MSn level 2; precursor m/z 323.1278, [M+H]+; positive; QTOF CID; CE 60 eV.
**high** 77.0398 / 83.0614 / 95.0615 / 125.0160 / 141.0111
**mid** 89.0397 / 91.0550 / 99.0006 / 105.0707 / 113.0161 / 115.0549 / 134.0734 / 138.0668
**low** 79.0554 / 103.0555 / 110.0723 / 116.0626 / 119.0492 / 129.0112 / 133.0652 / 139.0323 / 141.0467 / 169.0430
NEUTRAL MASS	322.1197
PRECURSOR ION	C15H20ClN4O2+
FRAGMENTS	141.0111 C7H6ClO+; 125.0160 C7H6Cl+; 95.0615 C5H7N2+
DIAGNOSTIC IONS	125.0160 = chlorobenzyl, 91.0550 = benzyl/tropylium, 77.0398 = phenyl
FORMULA	C15H19ClN4O2
RDBE	8
GROUPS	urea; benzene ring; pyrazole; aryl chloride
SMILES	CCOc1cc(Cl)ccc1CNC(=O)NCc1cnn(C)c1
